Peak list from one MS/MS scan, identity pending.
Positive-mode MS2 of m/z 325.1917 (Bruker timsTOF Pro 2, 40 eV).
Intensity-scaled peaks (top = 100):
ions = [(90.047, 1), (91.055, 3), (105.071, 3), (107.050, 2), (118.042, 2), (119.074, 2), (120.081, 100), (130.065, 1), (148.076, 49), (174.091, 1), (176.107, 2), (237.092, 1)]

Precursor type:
[M+H]+
MolecularFormula:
C20H24N2O2
What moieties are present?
amide; tertiary amine; benzene ring; morpholine
Compound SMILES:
CNC(=O)c1ccc(CN2CC(C)OCC2c2ccccc2)cc1
